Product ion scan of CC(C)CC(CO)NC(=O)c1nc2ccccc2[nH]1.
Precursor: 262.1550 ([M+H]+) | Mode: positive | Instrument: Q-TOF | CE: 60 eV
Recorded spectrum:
65.0394:6 90.0345:100 92.0501:31 117.0455:61 119.0612:48 144.0563:6 145.0402:38
CCS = 162.2
